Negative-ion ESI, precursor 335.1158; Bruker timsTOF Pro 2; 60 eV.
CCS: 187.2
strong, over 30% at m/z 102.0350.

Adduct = [M-H]-
Neutral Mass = 336.1222
Candidate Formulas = C12H22Cl2N6O (-0.4 ppm), C9H18FN8O3P (+2.2 ppm), C18H16N4O3 (+2.5 ppm), C14H24O7S (-3.6 ppm), C16H15F3N4O (+9.8 ppm); 66 CHNOPSFCl formulas within 10 ppm
Formula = C18H16N4O3
Fragments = 102.0350 C7H4N-
Smiles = CCn1nc(C(=O)Nc2ccc(C(N)=O)cc2)c2ccccc2c1=O
Name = N-(4-carbamoylphenyl)-3-ethyl-4-oxo-3,4-dihydrophthalazine-1-carboxamide
